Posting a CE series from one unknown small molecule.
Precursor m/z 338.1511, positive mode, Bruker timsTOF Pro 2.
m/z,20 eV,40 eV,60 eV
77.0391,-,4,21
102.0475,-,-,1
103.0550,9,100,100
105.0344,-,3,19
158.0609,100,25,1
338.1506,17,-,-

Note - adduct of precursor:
[M+H]+
Annotated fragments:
158.0609 C10H8NO+, 77.0391 C6H5+
Provide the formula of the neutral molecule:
C19H19N3O3
Structure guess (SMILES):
COC(=O)C1CCCc2c1cnn2Cc1ncc(-c2ccccc2)o1
